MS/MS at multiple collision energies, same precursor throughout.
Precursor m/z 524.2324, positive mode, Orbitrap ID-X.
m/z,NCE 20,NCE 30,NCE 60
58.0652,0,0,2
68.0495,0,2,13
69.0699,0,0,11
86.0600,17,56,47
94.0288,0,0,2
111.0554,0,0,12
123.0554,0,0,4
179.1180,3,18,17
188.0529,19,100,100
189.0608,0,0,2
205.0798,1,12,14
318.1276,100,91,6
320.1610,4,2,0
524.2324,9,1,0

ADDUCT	[M+H]+
FRAGMENTS	205.0798 C11H13N2S+, 188.0529 C11H10NS+, 179.1180 C10H15N2O+, 111.0554 C5H7N2O+, 86.0600 C4H8NO+, 69.0699 C5H9+, 68.0495 C4H6N+
FORMULA	C27H33N5O4S
SMILES	Cc1ncsc1-c1ccc(CNC(=O)C2CC(O)CN2C(=O)C(NC(=O)C2(C#N)CC2)C(C)(C)C)cc1
